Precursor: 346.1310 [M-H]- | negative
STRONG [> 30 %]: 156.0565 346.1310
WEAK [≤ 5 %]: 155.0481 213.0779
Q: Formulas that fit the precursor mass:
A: C19H17N5O2 (+0.1 ppm), C12H23F2NO8 (-2.6 ppm), C10H23ClFN5O5 (+3.2 ppm), C8H20ClF2N9O2 (-4.0 ppm), C18H21NO6 (+4.0 ppm); 31 CHNOPSFCl formulas within 5 ppm
Q: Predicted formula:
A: C19H17N5O2
Q: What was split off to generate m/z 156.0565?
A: C10H10N2O2
Q: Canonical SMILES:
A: CNC(=O)c1cccc(N2CC(O)=C(c3nc4ccccc4[nH]3)C2=N)c1
Q: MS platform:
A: Orbitrap ID-X
Q: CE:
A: NCE 20/45/60 merged
